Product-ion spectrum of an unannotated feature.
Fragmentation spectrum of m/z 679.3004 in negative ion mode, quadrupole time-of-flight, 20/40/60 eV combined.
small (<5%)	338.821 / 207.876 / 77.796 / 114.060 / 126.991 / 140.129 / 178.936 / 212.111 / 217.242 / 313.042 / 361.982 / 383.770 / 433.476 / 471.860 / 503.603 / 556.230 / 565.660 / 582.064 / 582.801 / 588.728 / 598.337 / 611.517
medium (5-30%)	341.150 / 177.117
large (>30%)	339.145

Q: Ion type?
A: [2M-H]-
Q: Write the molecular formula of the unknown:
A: C18H20N4O3
Q: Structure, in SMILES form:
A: n1ccnc(C)c1N1CCN(C(=O)Cc2ccc(C(=O)O)cc2)CC1
